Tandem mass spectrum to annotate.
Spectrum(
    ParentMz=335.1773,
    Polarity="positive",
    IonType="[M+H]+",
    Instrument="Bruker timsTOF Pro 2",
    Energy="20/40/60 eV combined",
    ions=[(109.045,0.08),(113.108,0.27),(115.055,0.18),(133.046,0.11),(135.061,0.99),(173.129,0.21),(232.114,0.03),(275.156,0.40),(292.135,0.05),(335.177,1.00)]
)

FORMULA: C18H23FN2O3
SMILES: CC(CC(=O)O)N1CCN(C(=O)C2CCc3cc(F)ccc32)CC1
